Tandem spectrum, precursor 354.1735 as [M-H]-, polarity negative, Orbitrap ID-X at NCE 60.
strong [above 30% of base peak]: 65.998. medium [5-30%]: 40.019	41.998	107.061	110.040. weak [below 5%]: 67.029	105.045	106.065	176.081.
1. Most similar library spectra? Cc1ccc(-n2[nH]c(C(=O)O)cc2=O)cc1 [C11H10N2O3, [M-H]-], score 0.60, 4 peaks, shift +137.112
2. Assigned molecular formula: C19H22FN5O
3. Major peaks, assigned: 41.998 CNO-; 40.019 C2H2N-
4. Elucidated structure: N#CC1C(=O)NC(N2CCN(c3ccccc3F)CC2)=NC12CCCC2
